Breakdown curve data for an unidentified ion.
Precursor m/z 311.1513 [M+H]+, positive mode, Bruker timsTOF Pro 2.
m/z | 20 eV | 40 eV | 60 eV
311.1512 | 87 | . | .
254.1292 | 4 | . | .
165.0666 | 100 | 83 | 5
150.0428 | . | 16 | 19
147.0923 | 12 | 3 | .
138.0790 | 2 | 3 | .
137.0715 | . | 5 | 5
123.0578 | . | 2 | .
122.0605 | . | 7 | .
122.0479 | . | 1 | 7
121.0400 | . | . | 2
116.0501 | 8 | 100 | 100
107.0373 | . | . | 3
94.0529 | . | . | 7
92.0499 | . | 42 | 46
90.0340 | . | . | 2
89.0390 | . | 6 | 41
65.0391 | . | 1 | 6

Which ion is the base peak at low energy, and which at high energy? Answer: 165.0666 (C8H9N2O2+) and 116.0501 (C8H6N+), respectively.
{"fragments": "165.0666 C8H9N2O2+, 150.0428 C7H6N2O2+, 147.0923 C9H11N2+, 116.0501 C8H6N+, 92.0499 C6H6N+, 89.0390 C7H5+", "formula": "C17H18N4O2", "smiles": "COc1ccc(C)nc1NC(=O)N(C)Cc1ccc(C#N)cc1"}
